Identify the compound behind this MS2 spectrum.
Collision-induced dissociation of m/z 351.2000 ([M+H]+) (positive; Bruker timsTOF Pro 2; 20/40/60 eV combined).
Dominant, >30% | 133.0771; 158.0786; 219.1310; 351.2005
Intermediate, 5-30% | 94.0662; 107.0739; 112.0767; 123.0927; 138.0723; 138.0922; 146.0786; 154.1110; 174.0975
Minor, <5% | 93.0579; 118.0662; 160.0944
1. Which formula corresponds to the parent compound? C18H24F2N4O
2. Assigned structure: Cc1nc2ccccc2n1CCNC(=O)C1CCN(CC(F)F)CC1
